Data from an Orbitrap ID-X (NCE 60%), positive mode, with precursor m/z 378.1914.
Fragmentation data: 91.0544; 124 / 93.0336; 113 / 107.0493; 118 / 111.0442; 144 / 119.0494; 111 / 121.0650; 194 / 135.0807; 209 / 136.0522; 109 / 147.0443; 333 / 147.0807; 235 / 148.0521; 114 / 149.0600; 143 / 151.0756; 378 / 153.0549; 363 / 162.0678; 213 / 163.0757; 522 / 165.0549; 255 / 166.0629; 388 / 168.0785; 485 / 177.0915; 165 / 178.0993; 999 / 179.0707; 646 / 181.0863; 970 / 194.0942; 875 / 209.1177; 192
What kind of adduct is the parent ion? [M+NH4]+
Top-ranked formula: C20H24O6
Groups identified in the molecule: aldehyde; methoxy; benzene ring
Which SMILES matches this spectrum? COc1cc(C=O)ccc1OC(C)Cc1cc(OC)c(OC)c(OC)c1
